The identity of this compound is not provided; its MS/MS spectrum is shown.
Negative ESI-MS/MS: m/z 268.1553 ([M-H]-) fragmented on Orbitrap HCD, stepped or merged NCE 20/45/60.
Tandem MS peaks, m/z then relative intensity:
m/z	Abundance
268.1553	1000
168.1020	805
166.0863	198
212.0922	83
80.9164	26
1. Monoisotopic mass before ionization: 269.1627
2. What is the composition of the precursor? C14H22NO4-
3. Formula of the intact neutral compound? C14H23NO4
4. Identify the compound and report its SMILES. CC(C)(C)OC(=O)N1CCC2(CC1)CC(C(=O)O)C2
